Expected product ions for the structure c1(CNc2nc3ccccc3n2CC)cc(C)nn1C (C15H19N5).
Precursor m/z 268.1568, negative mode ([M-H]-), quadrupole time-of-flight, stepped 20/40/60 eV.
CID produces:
x <- c(117.045, 131.049, 142.041, 144.057, 240.126, 268.157)
y <- c(2, 56, 2, 6, 100, 56)
